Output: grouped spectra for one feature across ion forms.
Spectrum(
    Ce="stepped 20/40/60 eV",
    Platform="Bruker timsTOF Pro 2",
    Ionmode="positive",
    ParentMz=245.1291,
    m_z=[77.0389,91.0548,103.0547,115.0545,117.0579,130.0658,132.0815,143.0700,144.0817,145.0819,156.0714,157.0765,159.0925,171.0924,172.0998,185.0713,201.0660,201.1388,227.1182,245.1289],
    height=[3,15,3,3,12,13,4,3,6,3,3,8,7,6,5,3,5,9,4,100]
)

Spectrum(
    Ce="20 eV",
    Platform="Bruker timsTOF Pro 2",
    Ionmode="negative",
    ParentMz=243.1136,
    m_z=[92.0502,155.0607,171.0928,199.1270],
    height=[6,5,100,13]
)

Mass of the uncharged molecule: 244.1218 from 245.1291 as [M+H]+; 244.1209 from 243.1136 as [M-H]-.
Q: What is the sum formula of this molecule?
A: C14H16N2O2
Q: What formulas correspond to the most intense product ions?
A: from the [M-H]- precursor, 171.0928 C11H11N2-; 155.0607 C10H7N2-; 92.0502 C6H6N-
Q: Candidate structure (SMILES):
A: CCCc1c(C(=O)O)cnn1-c1ccccc1C
